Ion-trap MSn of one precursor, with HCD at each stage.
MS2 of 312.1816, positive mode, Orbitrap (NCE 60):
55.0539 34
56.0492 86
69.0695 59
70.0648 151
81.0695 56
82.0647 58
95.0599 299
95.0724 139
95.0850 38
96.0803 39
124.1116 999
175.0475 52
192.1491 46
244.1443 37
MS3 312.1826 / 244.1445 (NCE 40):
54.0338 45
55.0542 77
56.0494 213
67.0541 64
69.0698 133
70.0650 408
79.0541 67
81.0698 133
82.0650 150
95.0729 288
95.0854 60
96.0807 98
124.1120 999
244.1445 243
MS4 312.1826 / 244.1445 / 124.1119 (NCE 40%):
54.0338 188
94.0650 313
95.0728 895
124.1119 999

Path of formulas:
C17H22N5O+, minus C3H4N2 gives C14H18N3O+, minus C6H4N2O gives C8H14N+
{"adduct": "[M+H]+", "formula": "C17H21N5O", "smiles": "N#Cc1ccnc(OCC2CCN(CCn3cccn3)CC2)c1"}
